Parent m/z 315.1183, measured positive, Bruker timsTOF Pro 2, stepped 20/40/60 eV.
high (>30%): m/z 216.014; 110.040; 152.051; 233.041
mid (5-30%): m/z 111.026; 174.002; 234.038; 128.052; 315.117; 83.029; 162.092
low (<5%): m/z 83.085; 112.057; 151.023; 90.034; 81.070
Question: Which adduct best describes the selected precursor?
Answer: [M+H]+
Question: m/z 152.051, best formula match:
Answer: C8H7FNO+
Question: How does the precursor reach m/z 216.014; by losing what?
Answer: C6H13N
Question: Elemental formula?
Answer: C14H19FN2O3S
Question: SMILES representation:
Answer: CC(=O)Nc1cc(S(=O)(=O)NC2CCCC2C)ccc1F
